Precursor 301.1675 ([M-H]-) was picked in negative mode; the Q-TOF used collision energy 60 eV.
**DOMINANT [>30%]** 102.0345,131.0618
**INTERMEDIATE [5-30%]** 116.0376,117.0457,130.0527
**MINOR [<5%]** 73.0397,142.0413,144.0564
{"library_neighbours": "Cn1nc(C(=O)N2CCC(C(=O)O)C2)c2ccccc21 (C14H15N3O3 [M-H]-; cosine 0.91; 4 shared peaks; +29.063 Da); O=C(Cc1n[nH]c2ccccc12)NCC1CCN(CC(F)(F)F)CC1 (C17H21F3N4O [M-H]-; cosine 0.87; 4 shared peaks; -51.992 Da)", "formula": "C16H22N4O2", "fragments": "131.0618 C8H7N2-; 117.0457 C7H5N2-; 102.0345 C7H4N-", "rdbe": "8", "smiles": "CC(=O)NC(C(=O)NCc1nc2ccccc2n1C)C(C)C"}
